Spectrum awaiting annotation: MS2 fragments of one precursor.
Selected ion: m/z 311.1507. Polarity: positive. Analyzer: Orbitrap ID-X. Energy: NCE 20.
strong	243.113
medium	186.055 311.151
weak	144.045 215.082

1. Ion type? [M+H]+
2. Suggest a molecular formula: C17H18N4O2
3. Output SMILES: Cc1onc(-c2ccccc2)c1C(=O)NCCCn1ccnc1
4. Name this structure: N-[3-(1H-imidazol-1-yl)propyl]-5-methyl-3-phenyl-1,2-oxazole-4-carboxamide
